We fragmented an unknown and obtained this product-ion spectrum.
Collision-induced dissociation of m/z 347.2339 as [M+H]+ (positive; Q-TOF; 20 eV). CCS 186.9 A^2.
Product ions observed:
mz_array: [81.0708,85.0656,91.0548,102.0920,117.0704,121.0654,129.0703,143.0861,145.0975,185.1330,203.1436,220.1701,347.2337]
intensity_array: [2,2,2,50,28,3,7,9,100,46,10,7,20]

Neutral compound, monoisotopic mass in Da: 346.2256. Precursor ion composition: C20H31N2O3+. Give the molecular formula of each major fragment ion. 185.1330 C14H17+, 145.0975 C6H13N2O2+, 102.0920 C5H12NO+. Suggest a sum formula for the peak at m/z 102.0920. C5H12NO+. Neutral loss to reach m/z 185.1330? C6H14N2O3. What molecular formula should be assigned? C20H30N2O3. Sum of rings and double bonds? 7. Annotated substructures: alcohol; urea; benzene ring. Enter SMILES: O=C(NC1CCOCC1)NC(c1ccccc1)C1(CO)CCCCC1.
